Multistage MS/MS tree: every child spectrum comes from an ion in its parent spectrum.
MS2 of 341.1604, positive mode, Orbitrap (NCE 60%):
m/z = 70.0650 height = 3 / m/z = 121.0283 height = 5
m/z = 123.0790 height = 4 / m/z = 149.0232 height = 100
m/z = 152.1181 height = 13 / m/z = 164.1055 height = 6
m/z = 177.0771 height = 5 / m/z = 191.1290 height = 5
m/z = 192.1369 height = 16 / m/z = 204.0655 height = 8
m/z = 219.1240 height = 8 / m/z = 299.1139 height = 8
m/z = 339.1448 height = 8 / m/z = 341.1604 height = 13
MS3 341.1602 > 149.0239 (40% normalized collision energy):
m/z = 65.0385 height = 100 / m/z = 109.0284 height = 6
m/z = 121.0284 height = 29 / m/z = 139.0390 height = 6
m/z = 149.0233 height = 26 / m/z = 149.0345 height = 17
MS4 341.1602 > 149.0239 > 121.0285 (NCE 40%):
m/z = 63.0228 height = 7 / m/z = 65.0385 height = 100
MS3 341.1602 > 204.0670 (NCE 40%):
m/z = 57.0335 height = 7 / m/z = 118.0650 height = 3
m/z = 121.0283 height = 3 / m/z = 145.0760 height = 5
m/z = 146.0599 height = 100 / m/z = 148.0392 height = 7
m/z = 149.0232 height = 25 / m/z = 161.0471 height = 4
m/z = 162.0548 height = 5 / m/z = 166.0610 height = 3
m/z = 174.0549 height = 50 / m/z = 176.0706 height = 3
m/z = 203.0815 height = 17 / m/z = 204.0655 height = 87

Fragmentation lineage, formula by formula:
C18H21N4O3+ -(C10H16N4)-> C8H5O3+ -(CO)-> C7H5O2+
1. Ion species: [M+H]+
2. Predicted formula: C18H20N4O3
3. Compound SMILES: Cc1nc(N2CCCC2)nc(C)c1NC(=O)c1ccc2c(c1)OCO2
